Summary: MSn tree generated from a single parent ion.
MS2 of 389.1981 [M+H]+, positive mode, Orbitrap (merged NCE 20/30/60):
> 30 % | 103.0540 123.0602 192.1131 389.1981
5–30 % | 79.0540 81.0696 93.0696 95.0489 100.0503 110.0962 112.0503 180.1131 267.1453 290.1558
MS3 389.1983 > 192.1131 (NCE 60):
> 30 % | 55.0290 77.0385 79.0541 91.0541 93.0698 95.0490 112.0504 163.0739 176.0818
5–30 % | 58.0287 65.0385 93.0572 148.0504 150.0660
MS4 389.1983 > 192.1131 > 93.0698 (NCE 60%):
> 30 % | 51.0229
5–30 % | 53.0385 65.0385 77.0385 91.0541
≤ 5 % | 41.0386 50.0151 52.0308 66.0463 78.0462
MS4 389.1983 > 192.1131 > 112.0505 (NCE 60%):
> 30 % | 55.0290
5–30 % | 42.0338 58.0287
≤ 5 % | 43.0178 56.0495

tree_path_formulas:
C20H26FN4O3+ -(C10H12FNO2)-> C10H14N3O+ -(C3H5N3O)-> C7H9+
C20H26FN4O3+ -(C10H12FNO2)-> C10H14N3O+ -(C6H8)-> C4H6N3O+
- Give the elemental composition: C20H25FN4O3
- Assigned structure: C1CC(C2CC2)C(c2n[nH]c(=O)n2C)N1C(=O)COCCc1cccc(F)c1
